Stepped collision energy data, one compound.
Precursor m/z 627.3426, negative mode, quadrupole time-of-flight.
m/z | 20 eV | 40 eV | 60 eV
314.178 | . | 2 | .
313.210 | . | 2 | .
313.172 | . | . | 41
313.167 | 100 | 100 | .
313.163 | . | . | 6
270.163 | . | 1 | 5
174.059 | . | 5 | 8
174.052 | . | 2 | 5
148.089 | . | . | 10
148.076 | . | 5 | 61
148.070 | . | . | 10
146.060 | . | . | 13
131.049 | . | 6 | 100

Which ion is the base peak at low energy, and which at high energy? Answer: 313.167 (C17H21N4O2-) and 131.049 (C9H7O-), respectively.
{"adduct": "[2M-H]-", "fragments": "313.167 C17H21N4O2-; 148.076 C9H10NO-; 146.060 C9H8NO-; 131.049 C9H7O-", "formula": "C17H22N4O2", "smiles": "CC(C)Cn1cc(NC(=O)NC2CCc3c(O)cccc32)cn1"}
